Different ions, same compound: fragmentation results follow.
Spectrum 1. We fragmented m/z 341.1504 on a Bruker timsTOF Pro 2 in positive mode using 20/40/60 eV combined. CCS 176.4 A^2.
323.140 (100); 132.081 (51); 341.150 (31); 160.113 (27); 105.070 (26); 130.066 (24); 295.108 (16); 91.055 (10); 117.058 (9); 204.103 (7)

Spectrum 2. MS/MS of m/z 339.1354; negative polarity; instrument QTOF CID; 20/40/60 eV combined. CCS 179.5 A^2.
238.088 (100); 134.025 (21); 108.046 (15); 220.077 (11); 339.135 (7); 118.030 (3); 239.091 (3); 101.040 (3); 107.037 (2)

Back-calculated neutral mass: 340.1431 from 341.1504 as [M+H]+; 340.1427 from 339.1354 as [M-H]-.
Which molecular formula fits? C19H20N2O4. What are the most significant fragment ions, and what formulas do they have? from the [M-H]- precursor, 238.088 C15H12NO2-, 220.077 C15H10NO-, 134.025 C7H4NO2-, 118.030 C7H4NO-, 108.046 C6H6NO-. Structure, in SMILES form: O=C(Nc1ccccc1O)C(Cc1ccccc1)N1CCCOC1=O.
